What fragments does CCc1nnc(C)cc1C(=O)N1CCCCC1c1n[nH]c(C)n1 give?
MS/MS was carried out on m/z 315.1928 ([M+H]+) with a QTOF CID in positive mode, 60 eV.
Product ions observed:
Intense (>30%): 77.0396; 91.0552; 108.0690 [C6H8N2+]; 121.0772 [C7H9N2+]; 122.0750; 123.0925 [C7H11N2+]; 137.0830 [C6H9N4+]; 149.0716 [C8H9N2O+]
Moderate (5-30%): 80.0504 [C5H6N+]; 84.0567 [C3H6N3+]; 110.0721 [C5H8N3+]; 134.0720 [C7H8N3+]; 148.0884 [C8H10N3+]; 150.1032 [C8H12N3+]; 151.0881 [C8H11N2O+]; 165.1144 [C8H13N4+]
